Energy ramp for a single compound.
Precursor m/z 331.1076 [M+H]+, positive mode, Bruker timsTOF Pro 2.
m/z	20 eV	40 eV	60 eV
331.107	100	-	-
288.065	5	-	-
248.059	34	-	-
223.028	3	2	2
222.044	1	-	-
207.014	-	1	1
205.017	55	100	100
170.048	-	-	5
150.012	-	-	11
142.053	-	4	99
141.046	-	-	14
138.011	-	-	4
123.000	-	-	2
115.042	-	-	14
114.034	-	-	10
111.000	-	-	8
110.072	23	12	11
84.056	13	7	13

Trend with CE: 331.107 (C15H16ClN6O+) dominant early, 205.017 (C10H6ClN2O+) dominant late.
fragments: 248.059 C12H11ClN3O+, 205.017 C10H6ClN2O+, 142.053 C9H6N2+, 141.046 C9H5N2+, 110.072 C5H8N3+, 84.056 C3H6N3+
formula: C15H15ClN6O
smiles: CC(NC(=O)c1ccn(-c2ccccc2Cl)n1)c1nncn1C
